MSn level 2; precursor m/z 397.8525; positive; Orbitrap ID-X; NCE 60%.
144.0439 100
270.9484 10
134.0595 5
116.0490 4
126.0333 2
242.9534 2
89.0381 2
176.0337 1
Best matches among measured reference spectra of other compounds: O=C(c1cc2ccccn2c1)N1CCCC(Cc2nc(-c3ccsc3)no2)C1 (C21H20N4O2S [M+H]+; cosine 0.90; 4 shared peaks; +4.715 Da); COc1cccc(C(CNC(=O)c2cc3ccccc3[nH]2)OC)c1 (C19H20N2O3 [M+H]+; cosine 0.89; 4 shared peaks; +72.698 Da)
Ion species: [M+H]+
Monoisotopic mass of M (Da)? 396.8461
Which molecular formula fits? C9H5I2NO
What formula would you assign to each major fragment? 270.9484 C9H6INO+, 144.0439 C9H6NO+, 116.0490 C8H6N+
How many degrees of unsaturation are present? 7
Identity: iodoquinol
Top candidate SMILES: Oc1c(I)cc(I)c2cccnc12
